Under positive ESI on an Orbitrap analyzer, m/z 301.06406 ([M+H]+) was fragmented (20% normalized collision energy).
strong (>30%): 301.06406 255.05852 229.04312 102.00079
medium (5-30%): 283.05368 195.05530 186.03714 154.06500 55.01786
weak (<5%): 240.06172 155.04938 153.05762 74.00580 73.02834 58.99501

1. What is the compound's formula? C15H12N2O3S
2. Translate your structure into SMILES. O=C(O)CCSc1nnc(-c2ccc3ccccc3c2)o1
